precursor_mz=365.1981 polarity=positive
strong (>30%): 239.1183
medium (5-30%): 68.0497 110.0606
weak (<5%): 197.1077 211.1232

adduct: [M+H]+
formula: C21H24N4O2
smiles: Cc1noc(C)c1CNC(=O)c1nc(-c2ccccc2)n2c1CCCCC2
name: N-[(3,5-dimethyl-1,2-oxazol-4-yl)methyl]-3-phenyl-5H,6H,7H,8H,9H-imidazo[1,5-a]azepine-1-carboxamide
instrument: Bruker timsTOF Pro 2
collision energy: 40 eV
ccs: 196.3
